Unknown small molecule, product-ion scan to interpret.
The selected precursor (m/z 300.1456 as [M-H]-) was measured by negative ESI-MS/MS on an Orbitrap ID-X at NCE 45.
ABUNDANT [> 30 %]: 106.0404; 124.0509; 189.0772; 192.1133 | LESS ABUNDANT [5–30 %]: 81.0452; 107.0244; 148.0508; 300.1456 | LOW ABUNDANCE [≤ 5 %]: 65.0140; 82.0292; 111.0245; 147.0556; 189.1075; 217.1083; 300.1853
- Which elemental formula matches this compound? C15H19N5O2
- Top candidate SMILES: Cc1cc(=O)nc(-n2ncc(C(=O)NC3CCCC3)c2C)[nH]1
